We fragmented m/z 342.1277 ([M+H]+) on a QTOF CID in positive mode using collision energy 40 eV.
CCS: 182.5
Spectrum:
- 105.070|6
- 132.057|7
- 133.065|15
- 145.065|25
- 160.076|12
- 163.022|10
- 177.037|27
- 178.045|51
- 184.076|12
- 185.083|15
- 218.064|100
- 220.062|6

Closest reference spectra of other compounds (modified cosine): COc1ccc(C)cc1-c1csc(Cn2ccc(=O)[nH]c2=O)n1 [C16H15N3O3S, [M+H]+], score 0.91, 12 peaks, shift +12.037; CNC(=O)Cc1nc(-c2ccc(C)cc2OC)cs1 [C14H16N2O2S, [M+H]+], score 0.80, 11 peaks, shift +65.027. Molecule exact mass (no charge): 341.1198. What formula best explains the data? C18H19N3O2S. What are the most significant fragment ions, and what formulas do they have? 218.064 C12H12NOS+, 178.045 C8H8N3S+, 105.070 C8H9+. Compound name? 1-{[4-(2-methoxy-5-methylphenyl)-1,3-thiazol-2-yl]methyl}-4,6-dimethyl-1,2-dihydropyrimidin-2-one. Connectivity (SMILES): c1c(C)nc(=O)n(Cc2nc(-c3cc(C)ccc3OC)cs2)c1C.
